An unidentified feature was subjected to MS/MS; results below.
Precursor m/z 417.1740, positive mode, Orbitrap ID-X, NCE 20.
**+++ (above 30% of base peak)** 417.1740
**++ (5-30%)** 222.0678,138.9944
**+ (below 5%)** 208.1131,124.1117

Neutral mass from [M+H]+: 417.1740 - 1.0073 = 416.1667 Da.
Elemental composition C23H26ClFN2O2 (+0.1 ppm, RDBE 11), picked from 77 formulas within 5 ppm.
Consistent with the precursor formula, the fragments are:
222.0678 C12H13ClNO+, loss of C11H14FNO
208.1131 C12H15FNO+, loss of C11H12ClNO
138.9944 C7H4ClO+, loss of C16H23FN2O
124.1117 C8H14N+, loss of C15H13ClFNO2
Note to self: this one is N1(C2CCN(C(=O)c3ccc(Cl)cc3)CC2)CCC(Oc2ccccc2F)CC1, C23H26ClFN2O2.
